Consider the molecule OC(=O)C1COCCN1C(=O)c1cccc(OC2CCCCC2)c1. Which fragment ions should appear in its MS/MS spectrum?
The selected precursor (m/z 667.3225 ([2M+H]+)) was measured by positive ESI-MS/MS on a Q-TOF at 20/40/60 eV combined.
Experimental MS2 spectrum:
M/Z|Intensity (%)
121.0291|16
203.1071|100
334.1657|100
Ion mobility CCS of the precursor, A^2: 257.5
